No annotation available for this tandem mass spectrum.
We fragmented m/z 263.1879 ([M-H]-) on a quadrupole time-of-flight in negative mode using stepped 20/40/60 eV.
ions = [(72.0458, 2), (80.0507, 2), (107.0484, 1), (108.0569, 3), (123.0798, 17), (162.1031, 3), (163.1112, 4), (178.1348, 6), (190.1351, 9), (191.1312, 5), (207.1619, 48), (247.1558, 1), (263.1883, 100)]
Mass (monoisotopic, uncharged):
264.1950
Elemental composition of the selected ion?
C14H23N4O-
For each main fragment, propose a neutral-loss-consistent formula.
207.1619 C11H19N4-, 190.1351 C11H16N3-, 123.0798 C8H11O-
Interpret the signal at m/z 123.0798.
C8H11O-
Anyone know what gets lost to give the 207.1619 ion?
C3H4O
Which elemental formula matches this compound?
C14H24N4O
Sum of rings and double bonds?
5
Functional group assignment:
amide, piperidine
Annotated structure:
CCC(=O)N1CCC(Cc2n[nH]c(C(C)C)n2)CC1
